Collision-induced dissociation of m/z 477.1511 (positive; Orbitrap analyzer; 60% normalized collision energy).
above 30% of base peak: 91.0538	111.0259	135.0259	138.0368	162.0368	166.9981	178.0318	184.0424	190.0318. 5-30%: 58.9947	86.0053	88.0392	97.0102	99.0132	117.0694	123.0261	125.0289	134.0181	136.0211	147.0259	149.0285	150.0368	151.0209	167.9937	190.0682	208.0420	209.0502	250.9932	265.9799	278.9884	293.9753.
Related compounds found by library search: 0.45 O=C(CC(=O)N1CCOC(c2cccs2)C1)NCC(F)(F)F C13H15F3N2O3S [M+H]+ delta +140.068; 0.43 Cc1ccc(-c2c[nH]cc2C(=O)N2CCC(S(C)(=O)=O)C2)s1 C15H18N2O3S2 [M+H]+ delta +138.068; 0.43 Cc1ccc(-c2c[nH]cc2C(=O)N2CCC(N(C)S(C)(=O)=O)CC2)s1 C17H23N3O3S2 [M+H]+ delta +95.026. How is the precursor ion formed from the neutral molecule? [M+H]+. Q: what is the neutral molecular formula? C23H28N2O5S2. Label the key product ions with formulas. 190.0318 C10H8NOS+, 178.0318 C9H8NOS+, 166.9981 C8H7S2+, 138.0368 C7H8NS+, 111.0259 C6H7S+. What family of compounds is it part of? Organic acids and derivatives > Carboxylic acids and derivatives > Amino acids, peptides, and analogues. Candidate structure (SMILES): CCOC(=O)C(CCc1ccccc1)NC1CSC(c2cccs2)CN(CC(=O)O)C1=O. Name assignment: Temocapril.
